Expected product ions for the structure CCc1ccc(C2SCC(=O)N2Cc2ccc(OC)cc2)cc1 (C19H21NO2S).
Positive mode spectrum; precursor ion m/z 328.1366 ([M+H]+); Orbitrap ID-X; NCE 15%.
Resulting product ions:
119.0852 21 C9H11+
121.0644 100 C8H9O+
220.0792 17 C12H14NOS+
